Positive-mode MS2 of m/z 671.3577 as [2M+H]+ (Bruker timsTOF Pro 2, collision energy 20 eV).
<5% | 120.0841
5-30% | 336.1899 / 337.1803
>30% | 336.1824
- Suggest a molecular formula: C19H21N5O
